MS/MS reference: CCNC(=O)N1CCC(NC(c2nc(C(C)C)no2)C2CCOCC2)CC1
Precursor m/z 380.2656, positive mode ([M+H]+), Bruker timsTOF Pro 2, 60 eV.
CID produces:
peak_list = [(67.054, 8), (69.070, 7), (79.054, 6), (80.049, 2), (81.070, 7), (82.065, 31), (84.081, 100), (97.065, 37), (99.081, 37), (110.060, 3), (111.092, 3), (142.123, 31), (154.123, 36)]
Collision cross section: 193.2
